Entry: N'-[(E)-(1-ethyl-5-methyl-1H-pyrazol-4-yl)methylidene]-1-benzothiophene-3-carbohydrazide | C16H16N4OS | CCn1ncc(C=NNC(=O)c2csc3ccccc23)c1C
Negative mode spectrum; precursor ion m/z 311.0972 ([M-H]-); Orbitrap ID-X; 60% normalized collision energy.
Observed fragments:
strong (>30%): 41.998 133.011
medium (5-30%): 65.014 106.040 158.006 174.001
